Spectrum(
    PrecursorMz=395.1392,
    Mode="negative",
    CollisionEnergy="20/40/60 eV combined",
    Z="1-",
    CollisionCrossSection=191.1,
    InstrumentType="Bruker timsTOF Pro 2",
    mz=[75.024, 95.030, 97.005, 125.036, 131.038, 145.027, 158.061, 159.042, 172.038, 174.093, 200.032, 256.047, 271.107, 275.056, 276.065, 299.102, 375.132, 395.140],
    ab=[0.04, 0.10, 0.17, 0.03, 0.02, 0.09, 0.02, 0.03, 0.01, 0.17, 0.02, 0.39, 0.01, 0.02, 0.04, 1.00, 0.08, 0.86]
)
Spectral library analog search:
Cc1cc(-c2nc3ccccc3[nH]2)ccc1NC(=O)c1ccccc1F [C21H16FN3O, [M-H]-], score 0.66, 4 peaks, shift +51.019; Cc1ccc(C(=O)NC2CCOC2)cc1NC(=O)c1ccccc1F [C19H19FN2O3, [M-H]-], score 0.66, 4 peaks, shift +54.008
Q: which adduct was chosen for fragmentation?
[M-H]-
Neutral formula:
C20H20F4N2O2
SMILES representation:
CC(C)C(NC(=O)c1ccccc1F)C(=O)NCc1cccc(C(F)(F)F)c1
